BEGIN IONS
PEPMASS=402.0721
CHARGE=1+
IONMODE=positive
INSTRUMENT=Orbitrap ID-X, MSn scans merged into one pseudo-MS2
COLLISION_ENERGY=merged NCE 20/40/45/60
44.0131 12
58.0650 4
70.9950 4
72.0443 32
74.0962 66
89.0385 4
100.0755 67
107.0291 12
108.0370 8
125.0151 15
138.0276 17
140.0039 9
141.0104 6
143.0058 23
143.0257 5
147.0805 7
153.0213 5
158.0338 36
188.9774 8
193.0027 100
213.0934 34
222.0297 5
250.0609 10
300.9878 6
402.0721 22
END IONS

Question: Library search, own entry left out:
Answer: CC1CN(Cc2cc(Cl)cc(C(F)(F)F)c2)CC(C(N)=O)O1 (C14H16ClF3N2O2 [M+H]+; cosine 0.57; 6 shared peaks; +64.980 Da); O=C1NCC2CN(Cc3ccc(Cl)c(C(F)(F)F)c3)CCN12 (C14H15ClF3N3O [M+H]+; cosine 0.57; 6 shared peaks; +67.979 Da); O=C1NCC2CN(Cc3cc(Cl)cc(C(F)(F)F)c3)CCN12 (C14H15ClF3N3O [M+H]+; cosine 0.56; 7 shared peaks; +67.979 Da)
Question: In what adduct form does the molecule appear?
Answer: [M+H]+
Question: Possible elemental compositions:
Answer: C11H21Cl2F3N3O3P (-0.4 ppm), C21H17ClFNO2S (-1.1 ppm), C14H17ClFN7S2 (-2.8 ppm), C16H20ClN3O3S2 (+3.4 ppm); 104 CHNOPSFCl formulas within 5 ppm
Question: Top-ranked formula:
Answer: C16H20ClN3O3S2
Question: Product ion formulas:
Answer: 188.9774 C7H6ClO2S+, 125.0151 C7H6Cl+, 100.0755 C5H10NO+, 74.0962 C4H12N+, 72.0443 C3H6NO+
Question: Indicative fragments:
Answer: 125.0151 = chlorobenzyl
Question: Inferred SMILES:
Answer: CCN(CC)C(=O)Cc1csc(NS(=O)(=O)c2cccc(Cl)c2C)n1
